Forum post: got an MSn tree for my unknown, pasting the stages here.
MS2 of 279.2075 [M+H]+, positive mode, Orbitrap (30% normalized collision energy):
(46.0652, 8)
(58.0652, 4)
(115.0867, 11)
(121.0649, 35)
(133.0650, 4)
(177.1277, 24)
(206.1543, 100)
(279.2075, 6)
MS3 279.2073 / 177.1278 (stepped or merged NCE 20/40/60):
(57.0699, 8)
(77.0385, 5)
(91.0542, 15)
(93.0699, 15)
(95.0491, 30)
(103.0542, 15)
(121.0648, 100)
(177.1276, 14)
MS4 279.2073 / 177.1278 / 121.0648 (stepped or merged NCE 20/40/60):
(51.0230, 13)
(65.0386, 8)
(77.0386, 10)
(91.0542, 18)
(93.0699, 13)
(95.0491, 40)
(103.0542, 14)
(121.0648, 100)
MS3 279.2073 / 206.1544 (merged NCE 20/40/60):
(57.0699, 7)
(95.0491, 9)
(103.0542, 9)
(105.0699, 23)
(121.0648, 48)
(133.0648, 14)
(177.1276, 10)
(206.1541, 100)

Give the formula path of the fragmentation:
C16H27N2O2+, minus C4H10N2O gives C12H17O+, minus C4H8 gives C8H9O+
C16H27N2O2+, minus C3H7NO gives C13H20NO+
Question: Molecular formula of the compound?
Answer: C16H26N2O2
Question: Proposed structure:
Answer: CCCCOc1cccc(CCNCC(=O)N(C)C)c1
Question: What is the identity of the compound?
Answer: Evenamide
